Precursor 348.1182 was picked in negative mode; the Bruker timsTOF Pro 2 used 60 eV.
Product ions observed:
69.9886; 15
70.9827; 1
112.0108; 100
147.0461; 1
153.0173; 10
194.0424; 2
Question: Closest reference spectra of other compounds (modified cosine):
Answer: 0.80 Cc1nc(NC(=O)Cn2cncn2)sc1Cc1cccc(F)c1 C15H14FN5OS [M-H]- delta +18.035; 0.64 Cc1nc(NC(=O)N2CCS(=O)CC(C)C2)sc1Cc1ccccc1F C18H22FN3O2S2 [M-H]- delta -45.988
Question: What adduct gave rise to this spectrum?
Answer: [M-H]-
Question: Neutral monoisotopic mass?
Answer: 349.1260
Question: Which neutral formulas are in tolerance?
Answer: C17H20FN3O2S (-1.6 ppm), C14H24ClN3O3S (+8.0 ppm), C13H24N3O4PS (+8.5 ppm); 76 CHNOPSFCl formulas within 10 ppm
Question: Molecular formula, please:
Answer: C17H20FN3O2S
Question: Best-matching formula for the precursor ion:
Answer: C17H19FN3O2S-
Question: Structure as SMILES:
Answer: CCNC(=O)CCC(=O)Nc1nc(C)c(Cc2ccc(F)cc2)s1
